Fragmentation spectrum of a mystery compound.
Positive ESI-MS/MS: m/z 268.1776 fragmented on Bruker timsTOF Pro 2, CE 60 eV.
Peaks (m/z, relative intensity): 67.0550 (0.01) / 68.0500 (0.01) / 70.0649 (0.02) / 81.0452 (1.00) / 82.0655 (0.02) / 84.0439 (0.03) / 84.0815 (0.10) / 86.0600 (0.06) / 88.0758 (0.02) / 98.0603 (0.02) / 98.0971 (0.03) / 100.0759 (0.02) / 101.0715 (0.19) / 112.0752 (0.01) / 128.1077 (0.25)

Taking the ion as [M+H]+, the neutral mass is 268.1776 - 1.0073 = 267.1703 Da.
Note: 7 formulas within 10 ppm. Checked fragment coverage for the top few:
C9H22FN5O3 -1.3 ppm, 39%
C12H21N5O2 +3.0 ppm, 100%
C10H26N3O3P -3.2 ppm, 39%
Most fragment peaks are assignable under C12H21N5O2, so it is kept (+3.0 ppm, RDBE 5).
Sub-formulas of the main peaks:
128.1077 C7H14NO+, loss of C5H8N4O
101.0715 C4H9N2O+, loss of C8H13N3O
98.0971 C6H12N+, loss of C6H10N4O2
86.0600 C4H8NO+, loss of C8H14N4O
84.0815 C5H10N+, loss of C7H12N4O2
81.0452 C4H5N2+, loss of C8H17N3O2
Record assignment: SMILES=CC(CN1CCOCC1)NC(=O)NCc1cc[nH]n1; formula=C12H21N5O2
